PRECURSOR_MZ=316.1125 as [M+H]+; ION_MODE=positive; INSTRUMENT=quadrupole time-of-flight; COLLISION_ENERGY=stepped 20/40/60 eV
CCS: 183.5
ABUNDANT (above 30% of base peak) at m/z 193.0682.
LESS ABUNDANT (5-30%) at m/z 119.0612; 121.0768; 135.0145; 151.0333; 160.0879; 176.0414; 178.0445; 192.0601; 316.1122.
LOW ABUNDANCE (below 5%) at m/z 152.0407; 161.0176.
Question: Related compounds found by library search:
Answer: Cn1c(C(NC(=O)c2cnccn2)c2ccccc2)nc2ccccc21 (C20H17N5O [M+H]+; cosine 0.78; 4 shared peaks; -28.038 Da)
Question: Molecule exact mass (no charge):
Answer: 315.1041
Question: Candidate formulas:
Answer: C10H16F3N3O5 (+3.2 ppm), C16H17N3O2S (+3.4 ppm), C10H22NO8P (-9.8 ppm); 49 CHNOPSFCl formulas within 10 ppm
Question: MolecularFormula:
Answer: C16H17N3O2S
Question: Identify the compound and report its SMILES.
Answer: COc1ccc(OCc2nc(-c3cn(C)nc3C)cs2)cc1
